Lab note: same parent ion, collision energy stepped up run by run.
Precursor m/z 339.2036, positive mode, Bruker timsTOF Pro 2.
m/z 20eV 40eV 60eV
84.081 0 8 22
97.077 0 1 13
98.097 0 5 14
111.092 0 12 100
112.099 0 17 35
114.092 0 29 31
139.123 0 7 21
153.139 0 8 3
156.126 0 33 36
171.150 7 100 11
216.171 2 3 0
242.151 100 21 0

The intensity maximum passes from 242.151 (C11H20N3O3+) at low energy to 111.092 (C6H11N2+) at high energy.
Adduct: [M+H]+
Fragments: 242.151 C11H20N3O3+, 171.150 C9H19N2O+, 156.126 C8H16N2O+, 139.123 C8H15N2+, 114.092 C6H12NO+, 112.099 C6H12N2+, 111.092 C6H11N2+, 98.097 C6H12N+
Formula: C16H26N4O4
Smiles: CC(O)CN1CCN(CC(=O)NC(=O)NCc2ccco2)C(C)C1
